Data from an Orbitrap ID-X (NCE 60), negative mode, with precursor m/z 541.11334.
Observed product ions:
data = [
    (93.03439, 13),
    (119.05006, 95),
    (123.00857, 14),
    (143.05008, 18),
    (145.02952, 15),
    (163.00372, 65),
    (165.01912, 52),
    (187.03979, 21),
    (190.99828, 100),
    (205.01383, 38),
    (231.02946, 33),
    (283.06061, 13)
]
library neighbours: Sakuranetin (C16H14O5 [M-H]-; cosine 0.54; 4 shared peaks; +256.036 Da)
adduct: [M-H]-
candidate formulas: C12H29ClF5N8O2PS2 (+0.9 ppm), C30H22O10 (-1.3 ppm), C14H29F6N4O5PS2 (-2.8 ppm), C18H34Cl2FN2O7PS (+3.8 ppm), C13H26Cl2F6N8O2S (+4.7 ppm); 348 CHNOPSFCl formulas within 5 ppm
formula: C30H22O10
fragments: 165.01912 C8H5O4-, 163.00372 C8H3O4-, 119.05006 C8H7O-
class: Phenylpropanoids and polyketides > Flavonoids > Biflavonoids and polyflavonoids
smiles: c12cc(O)c(-c3c(O)cc(O)c4c3OC(c3ccc(O)cc3)CC4=O)c(O)c1C(=O)CC(c1ccc(O)cc1)O2
name: Rhusflavone
main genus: Toxicodendron
